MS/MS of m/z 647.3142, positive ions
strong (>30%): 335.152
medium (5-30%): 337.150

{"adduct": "[2M+Na]+", "neutral_mass": "312.1620", "formula": "C14H24N4O2S", "instrument": "Bruker timsTOF Pro 2", "collision_energy": "20 eV", "ccs": "261.6"}
